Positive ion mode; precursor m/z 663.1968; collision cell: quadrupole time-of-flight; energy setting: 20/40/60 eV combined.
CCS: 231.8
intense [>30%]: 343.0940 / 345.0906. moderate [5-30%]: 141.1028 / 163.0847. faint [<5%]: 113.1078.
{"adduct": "[2M+Na]+", "formula": "C15H17ClN4O2", "smiles": "Clc1cccc(-c2noc(CN(C)C3CCN(C)C3=O)n2)c1"}
